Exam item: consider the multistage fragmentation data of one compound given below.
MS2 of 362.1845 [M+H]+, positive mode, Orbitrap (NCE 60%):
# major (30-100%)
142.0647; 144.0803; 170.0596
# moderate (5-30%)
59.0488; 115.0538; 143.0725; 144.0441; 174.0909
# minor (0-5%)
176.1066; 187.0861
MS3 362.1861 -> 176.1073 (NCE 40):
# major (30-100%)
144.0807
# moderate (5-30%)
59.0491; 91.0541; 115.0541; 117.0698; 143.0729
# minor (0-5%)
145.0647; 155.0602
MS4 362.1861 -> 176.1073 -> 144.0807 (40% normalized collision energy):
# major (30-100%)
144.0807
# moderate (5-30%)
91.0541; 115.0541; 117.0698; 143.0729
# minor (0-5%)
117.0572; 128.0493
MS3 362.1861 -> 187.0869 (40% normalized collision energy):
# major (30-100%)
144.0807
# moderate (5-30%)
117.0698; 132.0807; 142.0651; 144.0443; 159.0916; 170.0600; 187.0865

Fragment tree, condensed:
C22H24N3O2+ -(C11H10N2O)-> C11H14NO+ -(CH4O)-> C10H10N+
C22H24N3O2+ -(C11H13NO)-> C11H11N2O+
1. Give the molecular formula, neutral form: C22H23N3O2
2. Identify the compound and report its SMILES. COCCn1c(C(=O)NCCc2c[nH]c3ccccc23)cc2ccccc21
3. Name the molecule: N-[2-(1H-indol-3-yl)ethyl]-1-(2-methoxyethyl)-1H-indole-2-carboxamide
